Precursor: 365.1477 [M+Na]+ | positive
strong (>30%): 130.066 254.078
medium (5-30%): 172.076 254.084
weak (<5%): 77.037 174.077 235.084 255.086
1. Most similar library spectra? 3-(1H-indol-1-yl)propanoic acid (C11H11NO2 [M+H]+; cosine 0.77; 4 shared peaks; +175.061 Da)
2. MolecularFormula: C19H22N2O4
3. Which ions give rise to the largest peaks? 254.078 C13H13NNaO3+; 172.076 C11H10NO+; 130.066 C9H8N+
4. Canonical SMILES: CC(=O)N1C=Cc2ccccc2C1CC(=O)NC1(C(=O)O)CCCC1
5. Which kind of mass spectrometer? Bruker timsTOF Pro 2
6. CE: 40 eV
7. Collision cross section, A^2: 185.9
